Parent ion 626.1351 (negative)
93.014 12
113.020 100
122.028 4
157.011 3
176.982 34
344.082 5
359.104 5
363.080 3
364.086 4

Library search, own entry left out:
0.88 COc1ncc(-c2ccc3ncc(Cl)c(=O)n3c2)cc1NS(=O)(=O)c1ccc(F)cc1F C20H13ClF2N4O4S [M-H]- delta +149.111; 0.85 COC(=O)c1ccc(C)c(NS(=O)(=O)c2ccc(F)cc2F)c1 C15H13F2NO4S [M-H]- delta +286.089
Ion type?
[M-H]-
Best-fit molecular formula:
C29H27F2N5O5S2
How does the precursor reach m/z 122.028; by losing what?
C26H18F2N4O3S
Which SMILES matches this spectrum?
COc1ncc(-c2ccc3nccc(C#CCN4CCN(S(C)(=O)=O)CC4)c3c2)cc1NS(=O)(=O)c1ccc(F)cc1F
Instrument:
Orbitrap ID-X
Energy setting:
60% (normalized)
